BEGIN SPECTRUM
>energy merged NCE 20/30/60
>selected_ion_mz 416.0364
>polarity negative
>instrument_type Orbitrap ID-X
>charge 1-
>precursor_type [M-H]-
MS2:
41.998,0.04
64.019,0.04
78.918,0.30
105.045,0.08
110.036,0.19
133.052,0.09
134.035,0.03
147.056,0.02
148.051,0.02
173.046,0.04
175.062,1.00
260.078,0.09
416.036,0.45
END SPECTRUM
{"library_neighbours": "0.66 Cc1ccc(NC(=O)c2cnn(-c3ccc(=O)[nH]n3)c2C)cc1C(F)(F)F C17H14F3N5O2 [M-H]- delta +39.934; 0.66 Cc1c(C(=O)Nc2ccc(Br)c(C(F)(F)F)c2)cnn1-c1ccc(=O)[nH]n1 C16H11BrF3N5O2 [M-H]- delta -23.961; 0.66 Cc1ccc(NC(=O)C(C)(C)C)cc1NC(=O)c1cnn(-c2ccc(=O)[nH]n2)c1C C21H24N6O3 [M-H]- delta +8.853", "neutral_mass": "417.0437", "formula": "C17H16BrN5O3", "groups": "amide, alcohol, benzene ring, pyrazole, aryl bromide", "smiles": "Cc1c(C(=O)NCC(O)c2cccc(Br)c2)cnn1-c1ccc(=O)[nH]n1"}
